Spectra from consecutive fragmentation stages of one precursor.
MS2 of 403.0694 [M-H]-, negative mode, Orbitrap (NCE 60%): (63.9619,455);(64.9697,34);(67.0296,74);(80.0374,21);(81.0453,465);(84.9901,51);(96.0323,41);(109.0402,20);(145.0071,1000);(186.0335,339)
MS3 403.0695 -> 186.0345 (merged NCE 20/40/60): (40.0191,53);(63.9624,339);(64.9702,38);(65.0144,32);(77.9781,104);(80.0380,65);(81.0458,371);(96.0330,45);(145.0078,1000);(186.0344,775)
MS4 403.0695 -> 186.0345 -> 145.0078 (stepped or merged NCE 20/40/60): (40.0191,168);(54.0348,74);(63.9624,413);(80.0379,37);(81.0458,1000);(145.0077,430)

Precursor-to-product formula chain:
C15H14F3N4O4S- -(C9H6F3NO2)-> C6H8N3O2S- -(C2H3N)-> C4H5N2O2S-
{"formula": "C15H15F3N4O4S", "smiles": "Cn1cnc(S(=O)(=O)NC2CCN(c3cccc(OC(F)(F)F)c3)C2=O)c1"}
